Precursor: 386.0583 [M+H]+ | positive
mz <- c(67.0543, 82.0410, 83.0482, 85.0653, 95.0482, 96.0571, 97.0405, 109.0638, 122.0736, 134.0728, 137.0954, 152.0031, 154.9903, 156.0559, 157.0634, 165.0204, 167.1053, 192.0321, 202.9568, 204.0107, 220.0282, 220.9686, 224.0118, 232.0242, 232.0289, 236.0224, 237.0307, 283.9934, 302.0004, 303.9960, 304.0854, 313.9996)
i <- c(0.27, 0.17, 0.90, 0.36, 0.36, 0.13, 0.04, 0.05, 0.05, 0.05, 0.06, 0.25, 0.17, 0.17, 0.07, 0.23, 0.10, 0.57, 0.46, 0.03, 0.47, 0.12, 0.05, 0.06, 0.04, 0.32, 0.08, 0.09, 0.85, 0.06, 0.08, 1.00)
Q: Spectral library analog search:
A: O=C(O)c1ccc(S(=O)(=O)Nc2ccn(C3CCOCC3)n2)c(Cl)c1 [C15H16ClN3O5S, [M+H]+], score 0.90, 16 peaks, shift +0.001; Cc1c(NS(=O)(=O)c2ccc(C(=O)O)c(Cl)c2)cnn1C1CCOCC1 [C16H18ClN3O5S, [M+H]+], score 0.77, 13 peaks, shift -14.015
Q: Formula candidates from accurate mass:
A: C14H5F6N7 (-0.1 ppm), C19H13FNO5P (-1.3 ppm), C15H16ClN3O5S (+2.9 ppm), C17H14ClF2NO5 (-4.8 ppm), C10H20Cl2F2N3O4P (-6.8 ppm); 184 CHNOPSFCl formulas within 10 ppm
Q: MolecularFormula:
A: C15H16ClN3O5S
Q: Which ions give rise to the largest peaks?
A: 313.9996 C11H9ClN3O4S+, 302.0004 C10H9ClN3O4S+, 202.9568 C7H4ClO3S+, 85.0653 C5H9O+, 83.0482 C5H7O+
Q: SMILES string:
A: O=C(O)c1ccc(S(=O)(=O)Nc2ccn(C3CCOCC3)n2)cc1Cl
Q: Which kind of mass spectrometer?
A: Bruker timsTOF Pro 2
Q: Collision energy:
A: 40 eV
Q: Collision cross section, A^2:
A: 186.1
